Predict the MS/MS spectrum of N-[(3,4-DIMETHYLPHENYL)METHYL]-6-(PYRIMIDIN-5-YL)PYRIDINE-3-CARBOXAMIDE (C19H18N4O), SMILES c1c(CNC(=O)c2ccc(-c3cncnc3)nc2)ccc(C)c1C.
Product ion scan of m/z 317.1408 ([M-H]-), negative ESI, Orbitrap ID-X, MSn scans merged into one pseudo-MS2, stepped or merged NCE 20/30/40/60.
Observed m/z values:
Mass & Relative intensity \\
50.0034 & 3 \\
76.0186 & 2 \\
79.0298 & 5 \\
129.0458 & 29 \\
132.0814 & 5 \\
154.0410 & 2 \\
155.0488 & 5 \\
156.0564 & 100 \\
174.0665 & 24 \\
317.1396 & 44 \\
